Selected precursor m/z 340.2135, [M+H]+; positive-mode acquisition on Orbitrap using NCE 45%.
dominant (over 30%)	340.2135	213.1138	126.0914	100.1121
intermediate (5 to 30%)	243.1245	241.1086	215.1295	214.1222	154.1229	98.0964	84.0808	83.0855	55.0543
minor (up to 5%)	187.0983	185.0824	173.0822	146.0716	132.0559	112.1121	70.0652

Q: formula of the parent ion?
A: C19H26N5O+
Q: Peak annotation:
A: 241.1086 C13H13N4O+; 215.1295 C12H15N4+; 213.1138 C12H13N4+; 126.0914 C7H12NO+; 100.1121 C6H14N+; 84.0808 C5H10N+; 83.0855 C6H11+; 55.0543 C4H7+
Q: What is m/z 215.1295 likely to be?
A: C12H15N4+
Q: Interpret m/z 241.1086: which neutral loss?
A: C6H13N
Q: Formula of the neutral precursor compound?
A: C19H25N5O
Q: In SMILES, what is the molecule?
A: C1CCN(c2cnc3nccnc3c2)CC1C(=O)N1CCCC(C)C1
Q: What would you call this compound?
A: 3-(3-METHYLPIPERIDINE-1-CARBONYL)-1-{PYRIDO[2,3-B]PYRAZIN-7-YL}PIPERIDINE
